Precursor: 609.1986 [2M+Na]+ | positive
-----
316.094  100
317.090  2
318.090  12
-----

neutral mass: 293.1043
formula: C13H16ClN5O
precursor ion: C26H32Cl2N10NaO2+
smiles: Cn1cc(Cl)cc1C(=O)N1CCCCC1c1nc[nH]n1
instrument: Bruker timsTOF Pro 2
collision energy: 60 eV
ccs: 237.9
